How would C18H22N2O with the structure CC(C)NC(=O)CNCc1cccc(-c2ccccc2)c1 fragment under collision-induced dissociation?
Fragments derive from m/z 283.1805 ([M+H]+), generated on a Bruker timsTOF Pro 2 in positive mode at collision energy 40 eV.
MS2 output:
151.054 (0.023) 152.062 (0.292) 165.070 (0.254) 166.077 (0.138) 167.086 (1.000)
Collision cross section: 179.1
